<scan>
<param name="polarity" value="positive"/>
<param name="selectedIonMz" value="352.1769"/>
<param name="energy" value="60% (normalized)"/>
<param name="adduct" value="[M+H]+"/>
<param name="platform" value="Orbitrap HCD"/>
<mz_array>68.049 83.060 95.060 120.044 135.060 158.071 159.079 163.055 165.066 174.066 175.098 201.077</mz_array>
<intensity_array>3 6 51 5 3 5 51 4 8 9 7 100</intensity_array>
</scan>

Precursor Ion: C19H22N5O2+
Fragments: 201.077 C10H9N4O+; 174.066 C9H8N3O+; 159.079 C9H9N3+
Formula: C19H21N5O2
Groups: methoxy, urea, benzene ring, pyridine, imidazole
Smiles: COc1cccc(CCNC(=O)NCc2ccc(-n3ccnc3)nc2)c1
